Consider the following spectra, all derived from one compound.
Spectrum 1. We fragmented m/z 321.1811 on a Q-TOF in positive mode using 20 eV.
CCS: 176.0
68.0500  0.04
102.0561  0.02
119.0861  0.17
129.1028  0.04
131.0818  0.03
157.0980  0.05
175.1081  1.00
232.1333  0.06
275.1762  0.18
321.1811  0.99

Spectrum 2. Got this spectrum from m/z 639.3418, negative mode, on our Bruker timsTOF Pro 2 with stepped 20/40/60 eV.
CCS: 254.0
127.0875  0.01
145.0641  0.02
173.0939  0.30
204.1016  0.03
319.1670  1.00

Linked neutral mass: 320.1738 from 321.1811 as [M+H]+; 320.1745 from 639.3418 as [2M-H]-
FORMULA	C17H24N2O4
FRAGMENTS	from the [M+H]+ precursor, 275.1762 C16H23N2O2+, 232.1333 C14H18NO2+, 175.1081 C7H15N2O3+, 157.0980 C7H13N2O2+, 119.0861 C9H11+
SMILES	Cc1ccc(C)c(CC(=O)N2CC(O)C(N(C)CC(=O)O)C2)c1
